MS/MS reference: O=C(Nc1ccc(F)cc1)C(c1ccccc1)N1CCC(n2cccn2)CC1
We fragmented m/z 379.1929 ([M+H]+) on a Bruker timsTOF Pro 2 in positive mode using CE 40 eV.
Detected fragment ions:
121.0769 7
122.0410 7 C7H5FN+
150.0358 86 C8H5FNO+
160.1127 8
172.1128 26
200.0874 100 C13H11FN+
228.0830 19 C14H11FNO+
240.1502 57
